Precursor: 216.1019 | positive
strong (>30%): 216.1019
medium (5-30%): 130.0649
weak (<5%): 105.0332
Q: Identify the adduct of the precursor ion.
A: [M+H-H2O]+
Q: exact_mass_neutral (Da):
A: 233.1052
Q: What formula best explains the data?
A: C13H15NO3
Q: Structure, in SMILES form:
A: O=C(O)C1CCCN(C(=O)c2ccccc2)C1
Q: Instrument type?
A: Orbitrap ID-X
Q: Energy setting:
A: NCE 15
